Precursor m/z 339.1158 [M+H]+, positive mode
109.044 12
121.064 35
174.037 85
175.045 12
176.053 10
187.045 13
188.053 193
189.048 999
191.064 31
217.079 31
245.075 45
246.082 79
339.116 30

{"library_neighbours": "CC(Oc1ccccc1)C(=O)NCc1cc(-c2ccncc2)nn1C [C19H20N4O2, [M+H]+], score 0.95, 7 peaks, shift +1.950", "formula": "C19H18N2O2S", "smiles": "c1ccccc1OC(C)C(=O)NCc1cncc(-c2cccs2)c1", "instrument": "Orbitrap ID-X", "collision_energy": "45% (normalized)"}
